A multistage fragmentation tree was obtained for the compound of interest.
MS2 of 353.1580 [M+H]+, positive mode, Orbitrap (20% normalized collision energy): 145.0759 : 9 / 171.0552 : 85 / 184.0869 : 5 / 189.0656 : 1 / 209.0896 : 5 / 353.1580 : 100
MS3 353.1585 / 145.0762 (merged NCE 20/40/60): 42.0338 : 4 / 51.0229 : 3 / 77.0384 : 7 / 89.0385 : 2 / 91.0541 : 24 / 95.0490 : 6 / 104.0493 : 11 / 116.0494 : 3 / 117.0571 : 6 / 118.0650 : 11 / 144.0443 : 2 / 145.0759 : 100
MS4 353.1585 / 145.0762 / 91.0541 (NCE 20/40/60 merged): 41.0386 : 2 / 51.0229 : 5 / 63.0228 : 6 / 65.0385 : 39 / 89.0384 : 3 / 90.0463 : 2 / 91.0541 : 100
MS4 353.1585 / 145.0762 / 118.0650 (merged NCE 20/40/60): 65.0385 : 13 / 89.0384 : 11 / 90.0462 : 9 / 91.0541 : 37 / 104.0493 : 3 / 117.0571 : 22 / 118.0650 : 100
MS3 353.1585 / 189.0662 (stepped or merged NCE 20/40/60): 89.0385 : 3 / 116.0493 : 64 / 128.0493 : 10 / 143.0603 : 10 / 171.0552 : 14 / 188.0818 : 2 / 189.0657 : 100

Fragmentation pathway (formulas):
C17H20F3N4O+, minus C8H11F3N2O gives C9H9N2+, minus C2H2N2 gives C7H7+
C17H20F3N4O+, minus C8H11F3N2O gives C9H9N2+, minus CHN gives C8H8N+
Suggest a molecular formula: C17H19F3N4O. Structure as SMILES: c1ccccc1-n1cncc1C(=O)NCC1CCN(CC(F)(F)F)C1.
